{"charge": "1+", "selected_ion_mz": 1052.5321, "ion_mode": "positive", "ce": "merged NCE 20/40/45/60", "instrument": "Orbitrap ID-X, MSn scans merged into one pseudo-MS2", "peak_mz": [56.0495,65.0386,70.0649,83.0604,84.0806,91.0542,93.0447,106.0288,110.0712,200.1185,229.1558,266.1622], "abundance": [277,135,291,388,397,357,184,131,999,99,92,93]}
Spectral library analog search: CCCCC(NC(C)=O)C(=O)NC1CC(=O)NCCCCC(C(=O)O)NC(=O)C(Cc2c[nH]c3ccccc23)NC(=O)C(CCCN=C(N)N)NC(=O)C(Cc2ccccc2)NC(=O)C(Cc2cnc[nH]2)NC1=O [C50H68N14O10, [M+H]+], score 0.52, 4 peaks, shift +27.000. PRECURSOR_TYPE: [M+H]+. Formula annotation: C52H69N13O11. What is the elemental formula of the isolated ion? C52H70N13O11+. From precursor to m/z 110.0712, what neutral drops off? C47H62N10O11. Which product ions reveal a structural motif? 110.0712 = histidine immonium; 91.0542 = benzyl/tropylium; 70.0649 = pyrrolinium (proline/pyrrolidine immonium). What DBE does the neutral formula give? 25. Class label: Carboxylic acids and derivatives / Amino acids, peptides, and analogues. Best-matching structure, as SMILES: CCC(C)C(NC(=O)C1CCCN1C(=O)C(Cc1cnc[nH]1)NC(=O)C(CCCCNC(=O)C(CCCN=C(N)N)NC(=O)OCc1ccccc1)NC(=O)C(Cc1ccc(O)cc1)NC(=O)c1cccnc1)C(=O)O.
